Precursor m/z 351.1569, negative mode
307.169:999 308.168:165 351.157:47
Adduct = [M-H]-
Neutral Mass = 352.1648
Candidate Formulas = C18H20N6O2 (-1.7 ppm), C13H20F4N6O (+2.0 ppm), C17H24N2O6 (+2.1 ppm), C8H23F3N8O2S (+7.1 ppm), C14H28N2O6S (-7.5 ppm); 57 CHNOPSFCl formulas within 10 ppm
Formula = C18H20N6O2
Precursor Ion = C18H19N6O2-
Fragments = 307.169 C17H19N6-
Smiles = CC(C)n1ncc2c(C(=O)O)cc(C=Cc3cnc(N(C)C)nc3)nc21
Instrument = Bruker timsTOF Pro 2
Collision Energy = 20 eV
Ccs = 202.7
